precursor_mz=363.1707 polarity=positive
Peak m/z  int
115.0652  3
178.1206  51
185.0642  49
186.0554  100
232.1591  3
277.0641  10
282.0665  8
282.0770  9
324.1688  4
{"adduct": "[M+H]+", "candidate_formulas": "C22H22N2O3 (+1.1 ppm), C18H26F3O2P (+3.2 ppm), C17H23ClN6O (+3.4 ppm), C13H29Cl2FN4O2 (-4.8 ppm), C18H18N8O (+8.5 ppm); 77 CHNOPSFCl formulas within 10 ppm", "formula": "C22H22N2O3", "smiles": "COc1ccc2c(c1)CCCN(C(=O)Cn1ccc3ccccc3c1=O)C2", "name": "2-[2-(7-methoxy-2,3,4,5-tetrahydro-1H-2-benzazepin-2-yl)-2-oxoethyl]-1,2-dihydroisoquinolin-1-one", "instrument": "Bruker timsTOF Pro 2", "collision_energy": "20 eV", "ccs": "250.5"}
